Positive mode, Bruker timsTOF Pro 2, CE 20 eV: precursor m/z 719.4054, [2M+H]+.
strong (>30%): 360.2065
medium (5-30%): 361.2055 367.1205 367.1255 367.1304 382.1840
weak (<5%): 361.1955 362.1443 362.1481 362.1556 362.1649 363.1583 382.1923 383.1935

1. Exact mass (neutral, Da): 359.1998
2. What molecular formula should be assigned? C23H25N3O
3. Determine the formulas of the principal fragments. 360.2065 C23H26N3O+
